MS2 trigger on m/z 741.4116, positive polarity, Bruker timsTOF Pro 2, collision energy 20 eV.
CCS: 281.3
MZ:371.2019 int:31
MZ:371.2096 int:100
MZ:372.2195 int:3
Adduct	[2M+H]+
Neutral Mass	370.2005
Formula	C20H26N4O3
Fragments	371.2096 C20H27N4O3+
